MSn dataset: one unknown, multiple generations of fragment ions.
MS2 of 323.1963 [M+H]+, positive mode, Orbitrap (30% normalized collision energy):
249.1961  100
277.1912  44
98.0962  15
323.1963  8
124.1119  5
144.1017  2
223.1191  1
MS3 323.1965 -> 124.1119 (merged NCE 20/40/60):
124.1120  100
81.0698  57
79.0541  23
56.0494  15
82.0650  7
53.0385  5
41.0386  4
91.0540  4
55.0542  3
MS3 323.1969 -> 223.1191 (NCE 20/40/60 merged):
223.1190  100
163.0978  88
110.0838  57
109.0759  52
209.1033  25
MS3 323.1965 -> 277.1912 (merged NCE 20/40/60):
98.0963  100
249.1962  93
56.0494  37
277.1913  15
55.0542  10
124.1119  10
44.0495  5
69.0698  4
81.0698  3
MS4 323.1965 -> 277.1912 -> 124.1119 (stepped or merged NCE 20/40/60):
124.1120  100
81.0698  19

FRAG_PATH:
C17H27N2O4+ -(C9H13NO4)-> C8H14N+
C17H27N2O4+ -(C5H10NO)-> C12H17NO3+
C17H27N2O4+ -(CH2O2)-> C16H25N2O2+ -(C8H11NO2)-> C8H14N+
Determine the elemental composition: C17H26N2O4. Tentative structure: C1C2CCCCC2N2C(=O)C(C)N(C(CCC)C(=O)O)C(=O)C12. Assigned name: Perindoprilat Lactam A.
